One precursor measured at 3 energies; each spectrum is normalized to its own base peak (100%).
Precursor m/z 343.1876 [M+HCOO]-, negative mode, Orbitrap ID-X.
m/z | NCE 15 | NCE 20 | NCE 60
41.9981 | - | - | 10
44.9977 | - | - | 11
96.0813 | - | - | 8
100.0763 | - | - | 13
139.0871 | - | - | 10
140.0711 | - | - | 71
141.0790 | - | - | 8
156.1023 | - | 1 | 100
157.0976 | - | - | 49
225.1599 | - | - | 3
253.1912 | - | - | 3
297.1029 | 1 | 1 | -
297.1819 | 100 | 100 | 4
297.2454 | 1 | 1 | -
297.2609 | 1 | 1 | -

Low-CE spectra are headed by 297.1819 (C15H25N2O4-); high-CE spectra are headed by 156.1023 (C8H14NO2-).
- Which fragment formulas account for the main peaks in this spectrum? 297.1819 C15H25N2O4-; 157.0976 C7H13N2O2-; 156.1023 C8H14NO2-; 140.0711 C7H10NO2-; 100.0763 C5H10NO-; 44.9977 CHO2-
- Suggest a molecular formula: C15H26N2O4
- Inferred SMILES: CC(C)(C)C(=O)NCC(=O)N1CCC(CCC(=O)O)CC1
